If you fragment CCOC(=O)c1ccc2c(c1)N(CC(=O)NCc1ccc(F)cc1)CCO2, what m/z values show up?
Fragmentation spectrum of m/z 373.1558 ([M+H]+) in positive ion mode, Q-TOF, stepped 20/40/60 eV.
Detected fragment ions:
[[109.045, 15]; [118.065, 2]; [146.060, 8]; [147.068, 14]; [148.039, 7]; [159.061, 2]; [164.034, 13]; [174.055, 8]; [176.071, 3]; [192.066, 44]; [214.067, 7]; [220.097, 40]; [242.098, 28]; [327.114, 100]]
